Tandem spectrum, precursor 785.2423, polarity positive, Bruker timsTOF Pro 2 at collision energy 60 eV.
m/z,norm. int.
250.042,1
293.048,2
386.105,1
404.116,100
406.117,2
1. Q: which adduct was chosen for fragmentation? [2M+Na]+
2. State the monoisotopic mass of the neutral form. 381.1259
3. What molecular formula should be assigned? C19H19N5O2S
